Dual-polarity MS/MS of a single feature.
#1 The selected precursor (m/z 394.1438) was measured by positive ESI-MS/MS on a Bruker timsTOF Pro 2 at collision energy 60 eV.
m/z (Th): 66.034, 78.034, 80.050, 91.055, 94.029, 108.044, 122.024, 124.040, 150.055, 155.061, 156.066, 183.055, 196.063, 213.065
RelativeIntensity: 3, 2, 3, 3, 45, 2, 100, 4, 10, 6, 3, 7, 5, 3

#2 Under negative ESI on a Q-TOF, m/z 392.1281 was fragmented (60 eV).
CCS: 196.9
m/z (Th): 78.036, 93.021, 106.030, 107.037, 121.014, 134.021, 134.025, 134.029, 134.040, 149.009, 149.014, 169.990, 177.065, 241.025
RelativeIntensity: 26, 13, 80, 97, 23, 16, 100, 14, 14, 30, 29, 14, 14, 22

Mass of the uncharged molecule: 393.1365 from 394.1438 as [M+H]+; 393.1354 from 392.1281 as [M-H]-.
Formula: C18H23N3O5S
Fragments: from the [M-H]- precursor, 134.025 C7H4NO2-, 106.030 C6H4NO-, 78.036 C5H4N-
Smiles: CCOc1ccc(NC(=O)c2cccnc2OCC)cc1S(=O)(=O)N(C)C
